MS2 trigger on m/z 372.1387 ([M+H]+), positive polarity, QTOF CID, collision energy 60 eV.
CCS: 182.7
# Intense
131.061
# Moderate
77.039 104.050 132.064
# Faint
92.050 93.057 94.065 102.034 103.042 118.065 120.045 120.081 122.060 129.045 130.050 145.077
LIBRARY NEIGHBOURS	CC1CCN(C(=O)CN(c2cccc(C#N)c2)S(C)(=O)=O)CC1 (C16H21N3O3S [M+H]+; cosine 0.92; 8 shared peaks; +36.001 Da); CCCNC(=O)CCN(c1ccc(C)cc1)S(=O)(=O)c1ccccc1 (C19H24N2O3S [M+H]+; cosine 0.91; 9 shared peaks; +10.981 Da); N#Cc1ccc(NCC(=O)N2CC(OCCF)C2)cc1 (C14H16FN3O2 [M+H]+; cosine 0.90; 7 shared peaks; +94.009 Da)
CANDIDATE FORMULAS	C24H18FNO2 (-2.0 ppm), C19H21N3O3S (+2.9 ppm), C11H17N9O6 (+3.4 ppm), C14H28Cl2N3O2P (+4.9 ppm), C12H18FN9O2S (+7.0 ppm); 93 CHNOPSFCl formulas within 10 ppm
FORMULA	C19H21N3O3S
FRAGMENTS	131.061 C8H7N2+; 120.045 C7H6NO+; 104.050 C7H6N+; 102.034 C7H4N+; 77.039 C6H5+
DIAGNOSTIC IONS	77.039 = phenyl
SMILES	CC(C)N(C(=O)CN(c1cccc(C#N)c1)S(C)(=O)=O)c1ccccc1
